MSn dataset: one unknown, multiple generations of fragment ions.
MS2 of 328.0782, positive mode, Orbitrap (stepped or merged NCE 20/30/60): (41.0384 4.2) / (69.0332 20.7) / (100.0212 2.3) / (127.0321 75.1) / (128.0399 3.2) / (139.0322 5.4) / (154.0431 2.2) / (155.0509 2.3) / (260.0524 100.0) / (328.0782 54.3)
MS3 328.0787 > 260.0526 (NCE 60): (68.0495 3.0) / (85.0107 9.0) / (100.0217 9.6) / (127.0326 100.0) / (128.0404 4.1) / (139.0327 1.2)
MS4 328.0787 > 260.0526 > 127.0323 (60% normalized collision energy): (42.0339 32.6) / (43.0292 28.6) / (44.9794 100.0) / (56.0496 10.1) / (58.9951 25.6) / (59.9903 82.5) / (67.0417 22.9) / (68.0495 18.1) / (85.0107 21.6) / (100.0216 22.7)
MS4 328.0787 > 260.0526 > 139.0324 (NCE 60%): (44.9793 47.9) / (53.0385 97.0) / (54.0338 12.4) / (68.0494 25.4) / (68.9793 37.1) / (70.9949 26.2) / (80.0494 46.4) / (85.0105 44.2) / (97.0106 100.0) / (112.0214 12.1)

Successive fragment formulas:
C13H18N3O3S2+ -(C4H4O)-> C9H14N3O2S2+ -(C4H7NO2S)-> C5H7N2S+
C13H18N3O3S2+ -(C4H4O)-> C9H14N3O2S2+ -(C3H7NO2S)-> C6H7N2S+
1. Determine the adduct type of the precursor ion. [M+H]+
2. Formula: C13H17N3O3S2
3. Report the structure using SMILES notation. O=C(Nc1nc2c(s1)CN(S(=O)(=O)C1CC1)CC2)C1CC1
